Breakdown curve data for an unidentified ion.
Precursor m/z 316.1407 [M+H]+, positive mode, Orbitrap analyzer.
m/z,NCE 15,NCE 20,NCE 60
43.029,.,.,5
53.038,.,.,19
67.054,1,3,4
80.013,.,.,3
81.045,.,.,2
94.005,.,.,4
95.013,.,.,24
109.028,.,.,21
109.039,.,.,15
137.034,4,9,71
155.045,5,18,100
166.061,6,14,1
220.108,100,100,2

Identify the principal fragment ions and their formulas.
220.108 C11H14N3O2+; 166.061 C7H8N3O2+; 137.034 C6H5N2O2+; 109.039 C5H5N2O+; 109.028 C6H5O2+; 53.038 C4H5+
What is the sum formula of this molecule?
C15H17N5O3
Structural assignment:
n1c(C(=O)N2CCCC(Oc3cccnn3)C2)ccc(=O)n1C
